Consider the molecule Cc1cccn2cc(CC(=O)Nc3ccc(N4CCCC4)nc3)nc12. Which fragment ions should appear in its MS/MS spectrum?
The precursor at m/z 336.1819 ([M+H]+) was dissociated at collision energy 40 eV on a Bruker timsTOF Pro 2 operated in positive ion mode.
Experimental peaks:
| peak_mz | I(rel) | Annotation |
| --- | --- | --- |
| 145.076 | 1.000 | C9H9N2+ |
| 190.098 | 0.360 | C10H12N3O+ |
| 164.118 | 0.151 | C9H14N3+ |
| 173.071 | 0.069 | C10H9N2O+ |
| 147.090 | 0.063 | C9H11N2+ |
| 148.051 | 0.060 | C7H6N3O+ |
| 188.082 | 0.055 | C10H10N3O+ |
| 119.061 | 0.039 | C7H7N2+ |
| 162.103 | 0.026 | C9H12N3+ |
| 318.171 | 0.025 | C19H20N5+ |
CCS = 188.9
